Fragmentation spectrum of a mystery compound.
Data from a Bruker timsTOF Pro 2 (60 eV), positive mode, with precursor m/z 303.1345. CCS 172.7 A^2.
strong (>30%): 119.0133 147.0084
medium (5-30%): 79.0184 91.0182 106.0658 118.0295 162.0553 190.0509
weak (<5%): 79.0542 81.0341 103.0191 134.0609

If [M+H]+ is correct, the neutral compound is 303.1345 - 1.0073 = 302.1272 Da.
Entry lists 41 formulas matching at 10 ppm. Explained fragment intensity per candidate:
C9H18N8O2S -0.4 ppm, 100%
C16H18N2O4 +1.9 ppm, 100%
C11H19ClN6O2 +4.7 ppm, 83%
Tie-break: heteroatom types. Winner C16H18N2O4 (+1.9 ppm, RDBE 9); runner-up C9H18N8O2S needs more element kinds.
Diagnostic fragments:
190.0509 C10H8NO3+, loss of C6H11NO
162.0553 C9H8NO2+, loss of C7H11NO2
147.0084 C8H3O3+, loss of C8H16N2O
119.0133 C7H3O2+, loss of C9H16N2O2
118.0295 C7H4NO+, loss of C9H15NO3
106.0658 C7H8N+, loss of C9H11NO4
103.0191 C7H3O+, loss of C9H16N2O3
91.0182 C6H3O+, loss of C10H16N2O3
79.0184 C5H3O+, loss of C11H16N2O3
Interpreted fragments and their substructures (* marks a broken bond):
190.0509 *C(=O)c1ccc2c(c1)C(=O)NCCO2
162.0553 *c1ccc2c(c1)C(=O)NCCO2
Pretty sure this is O=C1NCCOc2ccc(C(=O)N3CCC4(O)CC4C3)cc21 - formula checks out as C16H18N2O4.
